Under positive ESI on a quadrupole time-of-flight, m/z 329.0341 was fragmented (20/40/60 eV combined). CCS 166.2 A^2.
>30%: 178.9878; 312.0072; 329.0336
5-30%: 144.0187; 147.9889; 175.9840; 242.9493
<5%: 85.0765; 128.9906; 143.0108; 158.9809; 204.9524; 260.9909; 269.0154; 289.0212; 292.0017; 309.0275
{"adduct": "[M+H]+", "formula": "C11H12ClF3N2O2S", "smiles": "NC1CCN(S(=O)(=O)c2ccc(Cl)cc2C(F)(F)F)C1"}
